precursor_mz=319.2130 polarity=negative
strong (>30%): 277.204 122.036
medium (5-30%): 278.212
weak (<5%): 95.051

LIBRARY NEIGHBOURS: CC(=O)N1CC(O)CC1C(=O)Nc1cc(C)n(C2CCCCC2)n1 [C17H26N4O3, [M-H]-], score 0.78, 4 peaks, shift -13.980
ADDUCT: [M-H]-
NEUTRAL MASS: 320.2212
FORMULA: C17H28N4O2
FRAGMENTS: 278.212 C15H26N4O-; 277.204 C15H25N4O-; 122.036 C5H4N3O-
GROUPS: amide; piperidine; pyrazole
SMILES: CC(=O)N1CCCCC1C(=O)Nc1cnn(CCC(C)C)c1C
INSTRUMENT: Bruker timsTOF Pro 2
COLLISION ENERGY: 40 eV
CCS: 187.2
